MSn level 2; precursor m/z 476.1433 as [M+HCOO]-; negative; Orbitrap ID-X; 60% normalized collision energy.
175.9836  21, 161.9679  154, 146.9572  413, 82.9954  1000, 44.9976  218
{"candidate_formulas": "C20H25N5O2S2 (+0.3 ppm), C13H22F4N7O3P (-1.6 ppm), C15H20F3N9OS (-2.9 ppm), C17H23F6N3OS (-3.5 ppm), C19H21F4N3O4 (-4.0 ppm); 91 CHNOPSFCl formulas within 5 ppm", "formula": "C20H25N5O2S2", "fragments": "82.9954 C4H3S-", "class": "Organoheterocyclic compounds / Pyridines and derivatives", "name": "(Chimeric precursor selection)", "smiles": "O=S(=O)(c1cccs1)N1CCCC2(C1)Nc1cccnc1N=C2NC1CCCC1"}
